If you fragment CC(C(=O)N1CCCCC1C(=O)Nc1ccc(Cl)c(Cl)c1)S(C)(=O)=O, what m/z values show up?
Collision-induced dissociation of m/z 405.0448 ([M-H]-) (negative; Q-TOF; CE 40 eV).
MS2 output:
ion 78.986: 3
ion 107.017: 3
ion 159.973: 36
ion 164.073: 6
ion 166.088: 4
ion 254.015: 3
ion 271.041: 100
CCS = 192.5
